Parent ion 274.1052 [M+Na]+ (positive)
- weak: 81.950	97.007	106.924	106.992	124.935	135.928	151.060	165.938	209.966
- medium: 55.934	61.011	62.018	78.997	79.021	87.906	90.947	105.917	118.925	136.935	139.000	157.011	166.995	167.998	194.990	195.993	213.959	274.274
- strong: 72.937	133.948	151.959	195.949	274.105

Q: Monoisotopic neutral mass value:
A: 251.1158
Q: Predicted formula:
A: C13H17NO4
Q: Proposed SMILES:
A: COc1ccccc1OCC(=O)N1CC(C)(O)C1
Q: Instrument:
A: Orbitrap ID-X, MSn scans merged into one pseudo-MS2
Q: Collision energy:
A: NCE 20/30/40/60 merged
